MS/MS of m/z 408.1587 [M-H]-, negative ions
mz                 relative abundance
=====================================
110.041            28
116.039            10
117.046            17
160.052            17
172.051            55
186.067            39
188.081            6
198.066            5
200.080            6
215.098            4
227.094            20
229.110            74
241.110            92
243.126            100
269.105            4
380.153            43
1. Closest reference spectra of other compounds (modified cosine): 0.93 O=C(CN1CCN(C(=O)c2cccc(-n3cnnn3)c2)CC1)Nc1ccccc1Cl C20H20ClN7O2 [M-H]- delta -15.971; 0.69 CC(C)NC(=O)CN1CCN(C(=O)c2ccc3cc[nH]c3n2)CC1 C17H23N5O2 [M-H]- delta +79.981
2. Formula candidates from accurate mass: C20H20FN7O2 (-0.7 ppm), C14H28ClN7O3S (-0.8 ppm), C15H31F3NO4PS (-0.9 ppm), C18H33FNO2PS2 (-3.6 ppm); 123 CHNOPSFCl formulas within 10 ppm
3. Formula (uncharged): C20H20FN7O2
4. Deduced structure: O=C(CN1CCN(C(=O)c2cccc(-n3cnnn3)c2)CC1)Nc1cccc(F)c1
5. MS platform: Bruker timsTOF Pro 2
6. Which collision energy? 40 eV
7. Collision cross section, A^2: 194.2
